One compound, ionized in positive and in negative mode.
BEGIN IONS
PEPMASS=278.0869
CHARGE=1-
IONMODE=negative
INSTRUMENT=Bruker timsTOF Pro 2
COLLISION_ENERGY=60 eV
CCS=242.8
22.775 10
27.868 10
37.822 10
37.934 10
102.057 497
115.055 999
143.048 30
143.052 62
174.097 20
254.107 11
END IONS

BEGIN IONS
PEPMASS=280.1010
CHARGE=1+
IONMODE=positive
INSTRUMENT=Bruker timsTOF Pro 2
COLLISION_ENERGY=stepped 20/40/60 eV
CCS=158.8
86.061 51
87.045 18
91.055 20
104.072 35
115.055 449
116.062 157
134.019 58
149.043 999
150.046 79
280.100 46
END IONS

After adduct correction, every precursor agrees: 279.0942 from 278.0869 as [M-H]-; 279.0937 from 280.1010 as [M+H]+.
- Formula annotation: C14H17NO3S
- Major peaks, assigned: from the [M-H]- precursor, 115.055 C9H7-; 102.057 C4H8NO2-
- Putative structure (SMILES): O=C(O)CCCNC(=O)C1SCCc2ccccc21
